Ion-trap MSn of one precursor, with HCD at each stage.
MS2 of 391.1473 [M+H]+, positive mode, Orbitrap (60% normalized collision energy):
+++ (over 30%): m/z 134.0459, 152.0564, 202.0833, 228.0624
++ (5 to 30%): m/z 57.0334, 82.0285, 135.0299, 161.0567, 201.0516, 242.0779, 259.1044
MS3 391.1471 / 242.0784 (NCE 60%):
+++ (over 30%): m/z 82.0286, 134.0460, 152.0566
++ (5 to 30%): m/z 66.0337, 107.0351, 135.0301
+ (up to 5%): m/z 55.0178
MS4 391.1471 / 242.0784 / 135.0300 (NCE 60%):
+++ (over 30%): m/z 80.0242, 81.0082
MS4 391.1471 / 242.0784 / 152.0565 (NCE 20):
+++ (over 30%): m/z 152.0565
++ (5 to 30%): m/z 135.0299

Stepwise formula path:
C15H19N8O5+, minus C5H11NO4 gives C10H8N7O+
1. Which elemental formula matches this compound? C15H18N8O5
2. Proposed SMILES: CNC(=O)c1cnn(-c2nc(N)c3ncn(C4OC(CO)C(O)C4O)c3n2)c1
3. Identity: Regadenoson
